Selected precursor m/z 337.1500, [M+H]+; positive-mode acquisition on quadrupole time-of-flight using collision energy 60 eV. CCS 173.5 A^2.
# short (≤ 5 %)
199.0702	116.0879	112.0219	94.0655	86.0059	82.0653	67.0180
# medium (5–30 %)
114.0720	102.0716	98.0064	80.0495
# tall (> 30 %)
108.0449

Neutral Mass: 336.1420
Candidate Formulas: C18H25ClN2S (+0.1 ppm), C16H21FN4OS (+2.1 ppm), C16H24N4S2 (-4.5 ppm), C19H20N4S (+5.5 ppm); 49 CHNOPSFCl formulas within 10 ppm
Formula: C16H21FN4OS
Smiles: Cc1[nH]ccc1C(=O)N(C)CC1CC(F)CN1Cc1nccs1
